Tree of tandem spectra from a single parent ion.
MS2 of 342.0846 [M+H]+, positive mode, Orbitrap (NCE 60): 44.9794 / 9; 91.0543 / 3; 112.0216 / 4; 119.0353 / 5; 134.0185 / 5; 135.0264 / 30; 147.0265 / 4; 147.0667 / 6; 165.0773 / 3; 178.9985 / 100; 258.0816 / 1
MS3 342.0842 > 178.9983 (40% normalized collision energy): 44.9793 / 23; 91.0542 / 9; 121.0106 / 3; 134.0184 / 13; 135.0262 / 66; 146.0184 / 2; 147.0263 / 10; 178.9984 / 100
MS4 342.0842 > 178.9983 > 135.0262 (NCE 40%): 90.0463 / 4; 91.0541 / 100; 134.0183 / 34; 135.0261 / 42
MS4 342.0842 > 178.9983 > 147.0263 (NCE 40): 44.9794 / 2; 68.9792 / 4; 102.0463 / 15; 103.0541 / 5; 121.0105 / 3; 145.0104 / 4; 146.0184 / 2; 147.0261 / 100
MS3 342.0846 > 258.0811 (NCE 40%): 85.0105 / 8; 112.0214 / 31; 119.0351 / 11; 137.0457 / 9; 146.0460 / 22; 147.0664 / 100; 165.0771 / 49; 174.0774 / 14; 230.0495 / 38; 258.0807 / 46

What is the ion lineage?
C16H16N5S2+ -(C7H9N5)-> C9H7S2+ -(CS)-> C8H7S+
C16H16N5S2+ -(C7H9N5)-> C9H7S2+ -(S)-> C9H7S+
C16H16N5S2+ -(C4H4S)-> C12H12N5S+
Formula: C16H15N5S2
Smiles: CCn1cnc2c(NC(c3cccs3)c3cccs3)ncnc21
Name: N-[bis(thiophen-2-yl)methyl]-9-ethyl-9H-purin-6-amine
